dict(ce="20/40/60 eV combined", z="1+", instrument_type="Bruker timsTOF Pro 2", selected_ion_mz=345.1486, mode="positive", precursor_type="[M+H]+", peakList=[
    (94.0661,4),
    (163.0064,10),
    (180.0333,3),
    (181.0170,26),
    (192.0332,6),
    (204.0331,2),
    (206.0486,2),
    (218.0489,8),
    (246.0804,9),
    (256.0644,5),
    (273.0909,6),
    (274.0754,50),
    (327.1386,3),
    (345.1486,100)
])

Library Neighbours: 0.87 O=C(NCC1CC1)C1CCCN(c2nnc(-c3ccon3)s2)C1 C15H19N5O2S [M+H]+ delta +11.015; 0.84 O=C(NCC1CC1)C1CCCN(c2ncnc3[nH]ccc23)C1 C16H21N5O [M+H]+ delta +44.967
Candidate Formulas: C18H21ClN4O (+2.7 ppm), C14H26ClFO6 (+3.3 ppm), C13H21ClF4N4 (+6.5 ppm); 71 CHNOPSFCl formulas within 10 ppm
Formula: C18H21ClN4O
Smiles: c1(Cl)cnc2nc(N3CCCC(C(=O)NCC4CC4)C3)ccc2c1
Name: 1-(6-chloro-1,8-naphthyridin-2-yl)-N-(cyclopropylmethyl)piperidine-3-carboxamide
